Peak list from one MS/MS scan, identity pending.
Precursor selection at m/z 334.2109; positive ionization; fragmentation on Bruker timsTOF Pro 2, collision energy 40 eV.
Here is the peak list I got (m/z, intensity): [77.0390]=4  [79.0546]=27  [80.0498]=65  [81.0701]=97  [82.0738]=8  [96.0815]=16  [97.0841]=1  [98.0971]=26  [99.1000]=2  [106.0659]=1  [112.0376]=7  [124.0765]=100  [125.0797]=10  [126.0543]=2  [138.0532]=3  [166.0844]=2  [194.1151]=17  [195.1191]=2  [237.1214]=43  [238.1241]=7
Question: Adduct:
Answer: [M+H]+
Question: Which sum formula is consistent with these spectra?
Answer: C16H26F3N3O
Question: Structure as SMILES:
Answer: O=C(NCCC1CCN(CC(F)(F)F)CC1)N1CC2CCC1C2
